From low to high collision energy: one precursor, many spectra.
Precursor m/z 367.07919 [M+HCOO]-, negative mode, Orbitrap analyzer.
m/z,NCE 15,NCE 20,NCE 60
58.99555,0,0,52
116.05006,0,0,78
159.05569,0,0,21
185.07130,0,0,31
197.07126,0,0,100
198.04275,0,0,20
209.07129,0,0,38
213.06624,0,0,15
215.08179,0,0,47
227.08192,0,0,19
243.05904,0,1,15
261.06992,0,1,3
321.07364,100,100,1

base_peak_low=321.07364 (C15H17N2O2S2-); base_peak_high=197.07126 (C12H9N2O-)
FRAGMENTS	321.07364 C15H17N2O2S2-, 243.05904 C13H11N2OS-, 227.08192 C13H11N2O2-, 215.08179 C12H11N2O2-, 213.06624 C12H9N2O2-, 209.07129 C13H9N2O-, 197.07126 C12H9N2O-, 185.07130 C11H9N2O-
FORMULA	C15H18N2O2S2
SMILES	O=C(NCC1(O)CSCCSC1)c1cc2ccccc2[nH]1
